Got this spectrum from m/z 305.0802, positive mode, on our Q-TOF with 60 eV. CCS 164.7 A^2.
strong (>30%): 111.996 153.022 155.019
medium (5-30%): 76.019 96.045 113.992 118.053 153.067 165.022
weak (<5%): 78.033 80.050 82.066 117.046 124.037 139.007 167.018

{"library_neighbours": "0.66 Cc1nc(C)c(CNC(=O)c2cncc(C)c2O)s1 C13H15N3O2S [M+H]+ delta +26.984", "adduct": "[M+H]+", "formula": "C14H13ClN4O2", "fragments": "165.022 C8H6ClN2+, 153.067 C7H9N2O2+, 153.022 C7H6ClN2+, 118.053 C7H6N2+, 96.045 C5H6NO+, 82.066 C5H8N+, 80.050 C5H6N+, 76.019 C5H2N+", "rdbe": "10", "smiles": "O=C1NC(=O)C2CN(Cc3cnc4ccc(Cl)cn34)CC12"}
